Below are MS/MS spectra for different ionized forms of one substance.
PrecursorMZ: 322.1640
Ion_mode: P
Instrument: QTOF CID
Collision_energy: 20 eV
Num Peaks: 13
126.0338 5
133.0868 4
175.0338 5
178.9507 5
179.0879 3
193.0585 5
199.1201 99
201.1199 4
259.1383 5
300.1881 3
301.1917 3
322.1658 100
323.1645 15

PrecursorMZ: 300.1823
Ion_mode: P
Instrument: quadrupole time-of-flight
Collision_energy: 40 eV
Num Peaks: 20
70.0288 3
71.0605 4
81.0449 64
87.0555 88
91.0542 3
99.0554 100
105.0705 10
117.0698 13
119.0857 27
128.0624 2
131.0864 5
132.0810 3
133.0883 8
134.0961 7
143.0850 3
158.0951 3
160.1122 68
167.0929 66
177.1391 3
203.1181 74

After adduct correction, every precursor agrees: 299.1748 from 322.1640 as [M+Na]+, 299.1750 from 300.1823 as [M+H]+.
{"formula": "C16H21N5O", "fragments": "from the [M+H]+ precursor, 203.1181 C12H15N2O+, 167.0929 C7H11N4O+, 160.1122 C11H14N+, 99.0554 C4H7N2O+, 87.0555 C3H7N2O+", "smiles": "O=C(NCCN1CCc2ccccc2C1)NCc1cc[nH]n1"}
